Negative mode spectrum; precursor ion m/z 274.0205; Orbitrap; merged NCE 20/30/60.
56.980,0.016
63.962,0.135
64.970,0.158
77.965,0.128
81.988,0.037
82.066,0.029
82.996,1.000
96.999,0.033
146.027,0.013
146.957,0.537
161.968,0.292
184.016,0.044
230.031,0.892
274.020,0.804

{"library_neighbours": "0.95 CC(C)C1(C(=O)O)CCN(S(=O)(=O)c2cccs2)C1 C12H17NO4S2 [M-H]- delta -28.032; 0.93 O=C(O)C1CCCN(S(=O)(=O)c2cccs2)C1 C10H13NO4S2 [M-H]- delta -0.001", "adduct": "[M-H]-", "neutral_mass": "275.0286", "candidate_formulas": "C11H12ClFNO2P (-0.2 ppm), C10H13NO4S2 (-3.0 ppm), C8H4F3N5O3 (+4.2 ppm); 20 CHNOPSFCl formulas within 5 ppm", "formula": "C10H13NO4S2", "fragments": "230.031 C9H12NO2S2-, 146.957 C4H3O2S2-, 82.996 C4H3S-", "groups": "carboxylic acid; sulfonamide; piperidine; thiophene", "smiles": "O=C(O)C1CCN(S(=O)(=O)c2cccs2)CC1"}
